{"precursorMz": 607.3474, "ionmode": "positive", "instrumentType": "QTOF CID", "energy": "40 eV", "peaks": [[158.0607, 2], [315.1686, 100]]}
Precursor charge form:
[2M+Na]+
Identify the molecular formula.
C16H24N2O3
Major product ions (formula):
315.1686 C16H24N2NaO3+
Identify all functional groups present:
methoxy; urea; benzene ring
Structure, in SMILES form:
COc1ccccc1C(C)(C)NC(=O)NCC1CCCO1
